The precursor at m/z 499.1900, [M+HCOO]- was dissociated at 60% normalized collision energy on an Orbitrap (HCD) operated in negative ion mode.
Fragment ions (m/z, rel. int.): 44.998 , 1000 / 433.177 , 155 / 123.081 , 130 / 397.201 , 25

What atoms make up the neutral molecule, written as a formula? C24H32ClFO5
Name: halcinonide
Give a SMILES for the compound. CC1(C)OC2CC3C4CCC5=CC(=O)CCC5(C)C4(F)C(O)CC3(C)C2(C(=O)CCl)O1
